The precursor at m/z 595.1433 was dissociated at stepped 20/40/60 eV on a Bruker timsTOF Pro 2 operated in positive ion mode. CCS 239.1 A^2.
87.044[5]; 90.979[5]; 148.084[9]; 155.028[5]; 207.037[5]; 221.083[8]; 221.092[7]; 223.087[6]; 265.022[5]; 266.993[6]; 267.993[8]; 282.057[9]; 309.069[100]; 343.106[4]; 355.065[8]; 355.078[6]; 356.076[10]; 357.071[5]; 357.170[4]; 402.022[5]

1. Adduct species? [2M+Na]+
2. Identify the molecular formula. C15H14N2O2S
3. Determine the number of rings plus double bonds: 10
4. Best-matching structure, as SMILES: Cc1ccsc1C(=O)Nc1ccc2c(c1)CCC(=O)N2
5. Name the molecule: 3-methyl-N-(2-oxo-1,2,3,4-tetrahydroquinolin-6-yl)thiophene-2-carboxamide
